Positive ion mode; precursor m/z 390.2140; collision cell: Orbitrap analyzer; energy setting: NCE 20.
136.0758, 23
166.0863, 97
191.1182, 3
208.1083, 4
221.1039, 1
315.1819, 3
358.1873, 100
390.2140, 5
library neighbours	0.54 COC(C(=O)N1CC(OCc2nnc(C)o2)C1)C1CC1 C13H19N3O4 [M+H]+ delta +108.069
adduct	[M+H]+
candidate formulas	C19H27N5O4 (+1.1 ppm), C19H35NO3S2 (+2.3 ppm), C18H31NO8 (+4.5 ppm); 32 CHNOPSFCl formulas within 5 ppm
formula	C19H27N5O4
neutral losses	CH4O (methanol) to 358.1873
smiles	C1CC(NCc2cc(COC)cnc2OC)CN1c1cc(=O)n(C)c(=O)n1C
